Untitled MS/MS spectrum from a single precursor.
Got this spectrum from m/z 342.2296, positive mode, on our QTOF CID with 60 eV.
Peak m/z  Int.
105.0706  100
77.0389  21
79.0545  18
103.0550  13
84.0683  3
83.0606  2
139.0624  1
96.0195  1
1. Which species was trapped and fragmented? [M+H]+
2. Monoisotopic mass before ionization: 341.2216
3. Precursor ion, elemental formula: C19H28N5O+
4. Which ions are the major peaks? 105.0706 C8H9+, 103.0550 C8H7+, 84.0683 C4H8N2+, 79.0545 C6H7+, 77.0389 C6H5+
5. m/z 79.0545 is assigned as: C6H7+
6. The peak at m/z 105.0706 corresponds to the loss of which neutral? C11H19N5O
7. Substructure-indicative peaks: 77.0389 = phenyl
8. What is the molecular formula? C19H27N5O
9. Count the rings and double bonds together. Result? 9
10. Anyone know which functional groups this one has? amide, tertiary amine, benzene ring, piperazine
11. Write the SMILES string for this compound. Cc1ccccc1CN1CCN(C(=O)c2ncn(C(C)(C)C)n2)CC1
12. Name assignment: 1-(1-tert-butyl-1H-1,2,4-triazole-3-carbonyl)-4-[(2-methylphenyl)methyl]piperazine
